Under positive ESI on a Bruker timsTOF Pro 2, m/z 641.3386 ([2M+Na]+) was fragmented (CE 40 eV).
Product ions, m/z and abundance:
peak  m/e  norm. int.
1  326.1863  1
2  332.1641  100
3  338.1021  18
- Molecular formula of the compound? C17H24FNO3
